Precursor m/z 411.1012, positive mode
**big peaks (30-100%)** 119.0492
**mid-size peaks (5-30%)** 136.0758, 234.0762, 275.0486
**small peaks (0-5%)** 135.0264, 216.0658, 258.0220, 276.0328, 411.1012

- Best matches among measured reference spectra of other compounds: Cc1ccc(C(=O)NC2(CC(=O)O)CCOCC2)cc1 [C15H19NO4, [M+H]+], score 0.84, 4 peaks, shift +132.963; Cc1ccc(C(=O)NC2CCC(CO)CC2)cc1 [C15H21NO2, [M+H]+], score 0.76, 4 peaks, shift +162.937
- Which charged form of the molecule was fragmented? [M+H]+
- Elemental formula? C21H18N2O5S
- Candidate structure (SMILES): COc1ccc(-c2ccc(C(=O)O)o2)c(NC(=S)NC(=O)c2ccccc2C)c1
- Which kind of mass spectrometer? Orbitrap ID-X
- Which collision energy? NCE 15
